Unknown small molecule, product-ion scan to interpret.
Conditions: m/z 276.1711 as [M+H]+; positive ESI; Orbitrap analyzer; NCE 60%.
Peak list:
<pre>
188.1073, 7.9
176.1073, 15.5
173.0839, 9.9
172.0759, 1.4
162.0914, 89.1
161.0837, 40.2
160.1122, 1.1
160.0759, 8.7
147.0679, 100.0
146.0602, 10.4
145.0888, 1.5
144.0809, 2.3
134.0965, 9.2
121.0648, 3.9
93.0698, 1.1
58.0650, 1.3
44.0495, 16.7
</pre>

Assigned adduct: [M+H]+. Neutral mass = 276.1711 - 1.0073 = 275.1638 Da.
A 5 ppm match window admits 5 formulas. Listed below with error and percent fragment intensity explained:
C8H21N9S -0.9 ppm, 6%
C15H21N3O2 +1.6 ppm, 100%
C12H22FN3O3 -2.5 ppm, 6%
C13H26NO3P -4.4 ppm, 6%
C10H22ClN7 +4.7 ppm, 16%
Since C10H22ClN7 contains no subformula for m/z 160.1122, and C15H21N3O2 yields C11H14N+, the latter is preferred.
Given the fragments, C15H21N3O2 is the most plausible formula (+1.6 ppm; RDBE 7).
Fragment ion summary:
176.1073 C11H14NO+, loss of C4H8N2O
173.0839 C11H11NO+, loss of C4H11N2O
162.0914 C10H12NO+, loss of C5H10N2O
161.0837 C10H11NO+, loss of C5H11N2O
147.0679 C9H9NO+, loss of C6H13N2O
146.0602 C9H8NO+, loss of C6H14N2O
44.0495 C2H6N+, loss of C13H16N2O2
Top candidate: physostigmine, C15H21N3O2, SMILES CNC(=O)Oc1ccc2c(c1)C1(C)CCN(C)C1N2C
Which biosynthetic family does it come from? Alkaloids > Tryptophan alkaloids
